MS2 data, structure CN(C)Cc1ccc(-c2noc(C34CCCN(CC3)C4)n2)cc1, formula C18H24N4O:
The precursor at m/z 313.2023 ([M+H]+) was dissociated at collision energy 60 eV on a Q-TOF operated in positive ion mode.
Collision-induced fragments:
77.039 ... 0.13 C6H5+, 79.055 ... 0.11 C6H7+, 80.050 ... 0.11 C5H6N+, 81.056 ... 0.14 C5H7N+, 81.070 ... 0.20 C6H9+, 82.066 ... 0.23 C5H8N+, 83.073 ... 0.09 C5H9N+, 89.039 ... 0.08 C7H5+, 91.054 ... 0.08 C7H7+, 94.066 ... 0.14 C6H8N+, 96.080 ... 0.11 C6H10N+, 108.082 ... 0.24 C7H10N+, 110.097 ... 1.00 C7H12N+, 116.050 ... 0.15 C8H6N+, 131.062 ... 0.15 C8H7N2+, 132.045 ... 0.43
CCS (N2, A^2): 192.2
